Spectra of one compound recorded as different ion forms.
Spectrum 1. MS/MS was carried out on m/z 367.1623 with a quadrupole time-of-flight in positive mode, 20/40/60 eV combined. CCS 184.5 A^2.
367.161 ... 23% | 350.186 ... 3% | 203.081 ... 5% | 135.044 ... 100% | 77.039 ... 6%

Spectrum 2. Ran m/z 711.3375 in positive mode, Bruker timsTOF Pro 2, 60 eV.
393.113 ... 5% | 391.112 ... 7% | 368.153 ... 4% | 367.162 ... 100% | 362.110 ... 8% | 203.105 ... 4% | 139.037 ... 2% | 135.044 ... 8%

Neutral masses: 344.1731 from 367.1623 as [M+Na]+, 344.1741 from 711.3375 as [2M+Na]+.
Q: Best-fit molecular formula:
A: C19H24N2O4
Q: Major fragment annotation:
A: from the [2M+Na]+ precursor, 367.162 C19H24N2NaO4+, 203.105 C11H16NaO2+, 135.044 C8H7O2+
Q: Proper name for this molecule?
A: 1-[1-(1,3-dioxaindan-5-yl)cyclohexanecarbonyl]-1,4-diazepan-5-one
Q: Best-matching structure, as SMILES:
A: O=C1CCN(C(=O)C2(c3ccc4c(c3)OCO4)CCCCC2)CCN1
